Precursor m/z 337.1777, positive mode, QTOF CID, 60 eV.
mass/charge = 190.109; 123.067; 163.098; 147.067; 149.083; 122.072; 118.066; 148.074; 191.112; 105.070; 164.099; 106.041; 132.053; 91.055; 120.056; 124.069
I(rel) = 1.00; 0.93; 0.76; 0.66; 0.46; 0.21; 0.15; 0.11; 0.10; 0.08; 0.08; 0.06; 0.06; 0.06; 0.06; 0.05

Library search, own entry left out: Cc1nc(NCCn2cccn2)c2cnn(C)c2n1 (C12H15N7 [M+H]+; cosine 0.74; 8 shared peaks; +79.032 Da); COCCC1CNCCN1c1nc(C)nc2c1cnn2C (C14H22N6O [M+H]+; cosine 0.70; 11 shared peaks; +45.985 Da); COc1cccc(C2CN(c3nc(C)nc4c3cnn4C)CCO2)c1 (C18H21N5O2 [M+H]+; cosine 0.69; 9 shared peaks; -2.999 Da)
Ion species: [M+H]+
Molecule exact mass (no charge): 336.1699
Top-ranked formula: C18H20N6O
Annotate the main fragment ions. 190.109 C9H12N5+, 149.083 C7H9N4+, 147.067 C7H7N4+
Name: (2S)-1-(2,3-dihydro-1H-isoindol-2-yl)-2-({1,6-dimethyl-1H-pyrazolo[3,4-d]pyrimidin-4-yl}amino)propan-1-one
Give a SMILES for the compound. Cc1nc(NC(C)C(=O)N2Cc3ccccc3C2)c2cnn(C)c2n1
